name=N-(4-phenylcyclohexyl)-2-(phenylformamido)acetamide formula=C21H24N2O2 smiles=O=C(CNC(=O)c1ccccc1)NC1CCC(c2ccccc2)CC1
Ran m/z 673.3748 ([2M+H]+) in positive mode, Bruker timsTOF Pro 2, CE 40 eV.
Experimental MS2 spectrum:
#M/Z Int. Annotation
159.117 63 C12H15+
162.057 101 C9H8NO2+
176.143 999 C12H18N+
177.151 30
337.190 121
Ion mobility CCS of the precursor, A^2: 264.7
